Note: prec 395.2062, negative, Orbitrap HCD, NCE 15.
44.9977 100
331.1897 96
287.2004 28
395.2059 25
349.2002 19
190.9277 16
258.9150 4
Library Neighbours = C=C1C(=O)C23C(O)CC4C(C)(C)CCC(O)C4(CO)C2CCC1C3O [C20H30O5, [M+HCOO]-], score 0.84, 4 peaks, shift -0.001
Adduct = [M+HCOO]-
Candidate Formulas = C13H27FN6O4 (+0.6 ppm), C18H32F2O2S (-3.2 ppm), C20H30O5 (-3.8 ppm), C14H28F2N6S (+4.5 ppm); 12 CHNOPSFCl formulas within 5 ppm
Formula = C20H30O5
Fragments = 331.1897 C20H27O4-, 287.2004 C19H27O2-, 44.9977 CHO2-
Class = Lactones / Gamma butyrolactones
Smiles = C=C1CCC2C(C)(CO)C(O)CCC2(C)C1CC=C1C(=O)OCC1O
Name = Andrographolide
